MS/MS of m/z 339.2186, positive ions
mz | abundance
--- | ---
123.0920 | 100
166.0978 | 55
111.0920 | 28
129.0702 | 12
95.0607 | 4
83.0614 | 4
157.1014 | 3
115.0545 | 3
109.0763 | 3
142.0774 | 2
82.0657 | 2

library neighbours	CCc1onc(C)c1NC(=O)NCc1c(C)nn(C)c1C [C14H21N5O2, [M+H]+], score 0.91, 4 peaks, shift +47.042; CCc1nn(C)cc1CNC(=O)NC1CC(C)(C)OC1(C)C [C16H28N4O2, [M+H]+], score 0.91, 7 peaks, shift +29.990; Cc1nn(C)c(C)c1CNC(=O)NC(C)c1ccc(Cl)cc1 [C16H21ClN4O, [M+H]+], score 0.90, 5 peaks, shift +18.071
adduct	[M+H]+
neutral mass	338.2107
formula	C20H26N4O
fragments	166.0978 C8H12N3O+; 129.0702 C10H9+; 123.0920 C7H11N2+; 111.0920 C6H11N2+; 95.0607 C5H7N2+
groups	urea, benzene ring, pyrazole
smiles	C(NC(=O)NCC1CC12CCc1ccccc12)c1cn(C)nc1CC
instrument	Bruker timsTOF Pro 2
collision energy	40 eV
ccs	176.3
